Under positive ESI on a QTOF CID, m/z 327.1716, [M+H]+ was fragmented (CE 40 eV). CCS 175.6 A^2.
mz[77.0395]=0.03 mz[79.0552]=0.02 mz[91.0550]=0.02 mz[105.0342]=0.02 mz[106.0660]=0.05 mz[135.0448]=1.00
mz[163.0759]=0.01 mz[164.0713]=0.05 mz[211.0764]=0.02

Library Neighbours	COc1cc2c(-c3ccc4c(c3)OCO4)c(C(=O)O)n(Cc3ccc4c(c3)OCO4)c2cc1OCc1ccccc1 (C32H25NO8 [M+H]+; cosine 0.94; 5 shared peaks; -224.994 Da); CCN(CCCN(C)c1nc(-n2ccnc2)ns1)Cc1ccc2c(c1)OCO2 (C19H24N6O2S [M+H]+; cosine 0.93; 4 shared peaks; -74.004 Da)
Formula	C19H22N2O3
Fragments	164.0713 C9H10NO2+; 135.0448 C8H7O2+; 106.0660 C7H8N+; 77.0395 C6H5+
Smiles	CC(C(=O)N(C)Cc1ccc2c(c1)OCO2)C(N)c1ccccc1
